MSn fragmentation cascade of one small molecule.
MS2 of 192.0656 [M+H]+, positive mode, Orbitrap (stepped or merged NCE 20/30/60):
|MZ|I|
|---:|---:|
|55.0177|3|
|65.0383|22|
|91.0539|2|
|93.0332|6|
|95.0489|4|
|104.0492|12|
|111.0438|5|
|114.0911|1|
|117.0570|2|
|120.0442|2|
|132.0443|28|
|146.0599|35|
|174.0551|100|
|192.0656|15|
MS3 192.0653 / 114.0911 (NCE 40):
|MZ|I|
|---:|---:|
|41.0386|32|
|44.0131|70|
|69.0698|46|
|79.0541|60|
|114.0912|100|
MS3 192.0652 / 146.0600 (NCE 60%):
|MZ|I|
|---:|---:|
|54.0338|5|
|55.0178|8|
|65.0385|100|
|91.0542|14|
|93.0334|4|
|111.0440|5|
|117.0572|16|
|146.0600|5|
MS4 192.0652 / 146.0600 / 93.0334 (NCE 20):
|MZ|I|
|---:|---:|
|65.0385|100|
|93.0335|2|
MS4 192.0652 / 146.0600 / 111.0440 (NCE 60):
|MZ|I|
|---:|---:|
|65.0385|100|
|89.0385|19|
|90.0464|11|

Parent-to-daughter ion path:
C10H10NO3+, minus CH2O2 gives C9H8NO+, minus C3H3N gives C6H5O+
Which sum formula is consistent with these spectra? C10H9NO3
Elucidated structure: O=C(O)CCc1nc2ccccc2o1
